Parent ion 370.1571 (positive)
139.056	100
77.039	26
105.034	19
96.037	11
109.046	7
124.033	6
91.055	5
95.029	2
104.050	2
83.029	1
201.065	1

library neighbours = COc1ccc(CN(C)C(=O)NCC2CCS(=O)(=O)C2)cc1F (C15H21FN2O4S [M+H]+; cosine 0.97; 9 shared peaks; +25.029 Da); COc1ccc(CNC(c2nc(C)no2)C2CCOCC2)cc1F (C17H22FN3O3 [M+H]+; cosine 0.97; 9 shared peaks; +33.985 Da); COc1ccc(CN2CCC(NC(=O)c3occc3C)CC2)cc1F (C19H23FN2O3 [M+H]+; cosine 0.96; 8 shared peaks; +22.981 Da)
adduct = [M+H]+
candidate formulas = C19H25ClFNO3 (-2.4 ppm), C20H20FN3O3 (+2.6 ppm), C18H17F2N7 (-4.1 ppm), C17H24ClF4NO (+4.2 ppm), C13H23N9S2 (-5.3 ppm); 76 CHNOPSFCl formulas within 10 ppm
formula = C20H20FN3O3
rdbe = 12
smiles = COc1ccc(CN(C)C(=O)c2nn(-c3ccccc3)cc2OC)cc1F
instrument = Bruker timsTOF Pro 2
collision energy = 60 eV
ccs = 189.2
